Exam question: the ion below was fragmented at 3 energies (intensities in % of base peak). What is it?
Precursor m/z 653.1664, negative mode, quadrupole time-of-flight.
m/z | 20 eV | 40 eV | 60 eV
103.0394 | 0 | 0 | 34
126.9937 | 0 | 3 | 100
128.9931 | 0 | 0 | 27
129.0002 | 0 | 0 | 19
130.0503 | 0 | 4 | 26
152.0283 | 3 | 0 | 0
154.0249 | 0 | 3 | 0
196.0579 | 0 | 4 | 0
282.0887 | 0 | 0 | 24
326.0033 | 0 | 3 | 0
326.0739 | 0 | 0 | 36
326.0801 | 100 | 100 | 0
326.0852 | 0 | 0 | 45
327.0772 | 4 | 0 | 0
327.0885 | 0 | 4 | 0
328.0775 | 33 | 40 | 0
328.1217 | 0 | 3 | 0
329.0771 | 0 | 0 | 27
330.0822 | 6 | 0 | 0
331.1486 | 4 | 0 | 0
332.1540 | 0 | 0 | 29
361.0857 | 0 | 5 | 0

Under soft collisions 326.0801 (C15H17ClNO5-) leads; under hard collisions 126.9937 (C6H4ClO-) leads.
1. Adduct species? [2M-H]-
2. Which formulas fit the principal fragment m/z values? 326.0801 C15H17ClNO5-; 282.0887 C14H17ClNO3-; 130.0503 C5H8NO3-; 126.9937 C6H4ClO-; 103.0394 C4H7O3-
3. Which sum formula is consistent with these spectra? C15H18ClNO5
4. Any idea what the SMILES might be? CCC(Oc1ccccc1Cl)C(=O)N1CCOC(C(=O)O)C1
5. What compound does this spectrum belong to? 4-[2-(2-chlorophenoxy)butanoyl]morpholine-2-carboxylic acid
